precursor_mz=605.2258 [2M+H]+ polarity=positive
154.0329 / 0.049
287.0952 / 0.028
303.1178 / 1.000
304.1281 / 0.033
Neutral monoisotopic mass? 302.1089. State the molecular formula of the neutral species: C16H18N2O2S. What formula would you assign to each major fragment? 154.0329 C7H8NOS+. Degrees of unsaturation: 9. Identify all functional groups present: amide; methoxy; secondary amine; benzene ring; piperazine; thiophene. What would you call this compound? 2-(4-methoxyphenyl)-1-(thiophene-2-carbonyl)piperazine. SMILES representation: c1cc(C2CNCCN2C(=O)c2cccs2)ccc1OC. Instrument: Bruker timsTOF Pro 2. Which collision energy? 20 eV. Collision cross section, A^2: 242.9.
